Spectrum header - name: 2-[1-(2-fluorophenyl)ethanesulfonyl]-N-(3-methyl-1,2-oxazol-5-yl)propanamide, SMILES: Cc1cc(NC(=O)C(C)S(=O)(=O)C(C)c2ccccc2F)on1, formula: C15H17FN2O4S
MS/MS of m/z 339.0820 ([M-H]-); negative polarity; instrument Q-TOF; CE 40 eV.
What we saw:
DOMINANT (above 30% of base peak): 137.0360 [C6H5N2O2-] 143.0503 | INTERMEDIATE (5-30%): 63.9626 [O2S-] 65.9989 [C3NO-] 151.0488 152.0589 [C7H8N2O2-] 152.0635 177.0386
CCS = 176.4
